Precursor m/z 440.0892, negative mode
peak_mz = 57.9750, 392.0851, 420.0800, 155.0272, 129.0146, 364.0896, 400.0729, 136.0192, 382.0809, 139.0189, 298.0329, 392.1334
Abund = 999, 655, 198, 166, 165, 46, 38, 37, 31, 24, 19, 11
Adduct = [M-H]-
Formula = C22H17F2N3O3S
Smiles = Cc1nc2scc(-c3cccc(NC(=O)COc4ccc(F)cc4F)c3)n2c(=O)c1C
Instrument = Orbitrap ID-X
Collision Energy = NCE 20%
